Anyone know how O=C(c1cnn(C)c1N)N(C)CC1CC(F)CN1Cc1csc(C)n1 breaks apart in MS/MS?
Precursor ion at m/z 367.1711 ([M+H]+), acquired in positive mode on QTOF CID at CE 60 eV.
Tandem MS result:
124.051 (100), 112.022 (61), 70.995 (22), 213.086 (9)
CCS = 182.0
